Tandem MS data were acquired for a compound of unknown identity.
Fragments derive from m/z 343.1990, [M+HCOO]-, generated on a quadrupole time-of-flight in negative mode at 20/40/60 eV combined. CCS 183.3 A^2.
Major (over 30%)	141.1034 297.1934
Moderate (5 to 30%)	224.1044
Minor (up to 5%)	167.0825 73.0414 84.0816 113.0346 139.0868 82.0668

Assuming [M+HCOO]-, what neutral mass results? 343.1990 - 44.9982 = 298.2008 Da.
formula_candidates=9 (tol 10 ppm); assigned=C14H26N4O3; error=+1.0 ppm; rdbe=4
Here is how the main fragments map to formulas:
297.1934 C14H25N4O3-, loss of formic acid from the adduct (CH2O2)
224.1044 C10H14N3O3-, loss of C5H13NO2
167.0825 C8H11N2O2-, loss of C7H16N2O3
141.1034 C7H13N2O-, loss of C8H14N2O4
Formula C14H26N4O3 - structure CCN(CC)C(=O)CNC(=O)NCC(=O)NC1CCCC1.
